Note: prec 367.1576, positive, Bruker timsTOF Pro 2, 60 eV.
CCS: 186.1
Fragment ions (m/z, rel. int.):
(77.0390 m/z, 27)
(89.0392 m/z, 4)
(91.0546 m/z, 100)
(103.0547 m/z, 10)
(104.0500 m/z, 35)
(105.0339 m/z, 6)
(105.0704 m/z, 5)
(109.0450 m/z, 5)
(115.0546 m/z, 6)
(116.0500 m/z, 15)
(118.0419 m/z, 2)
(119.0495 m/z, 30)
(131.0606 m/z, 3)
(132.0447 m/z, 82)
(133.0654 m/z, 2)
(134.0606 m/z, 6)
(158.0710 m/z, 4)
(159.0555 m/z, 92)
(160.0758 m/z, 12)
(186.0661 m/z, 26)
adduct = [M+H]+
neutral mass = 366.1492
precursor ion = C20H20FN4O2+
fragments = 132.0447 C8H6NO+; 104.0500 C7H6N+; 91.0546 C7H7+
diagnostic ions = 105.0339 = benzoyl, 91.0546 = benzyl/tropylium, 77.0390 = phenyl
formula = C20H19FN4O2
rdbe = 13
groups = amide, benzene ring, morpholine, aryl fluoride
smiles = O=C(c1ccccc1Cn1cncn1)N1CCOC(c2ccccc2F)C1
